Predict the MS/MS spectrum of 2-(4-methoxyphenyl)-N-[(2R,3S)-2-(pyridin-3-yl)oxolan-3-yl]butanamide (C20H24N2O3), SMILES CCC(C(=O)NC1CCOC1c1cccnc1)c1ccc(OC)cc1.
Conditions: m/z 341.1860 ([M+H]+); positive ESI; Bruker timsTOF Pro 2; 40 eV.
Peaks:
strong (>30%): 121.065 [C8H9O+] 148.076 [C9H10NO+] 149.096 [C10H13O+]
medium (5-30%): 91.055 [C7H7+] 130.065 [C9H8N+] 131.049 [C9H7O+] 135.092 [C8H11N2+] 147.092 [C9H11N2+] 165.103 [C9H13N2O+]
weak (<5%): 93.070 [C7H9+] 118.066 [C8H8N+] 120.081 [C8H10N+]
Collision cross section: 179.1
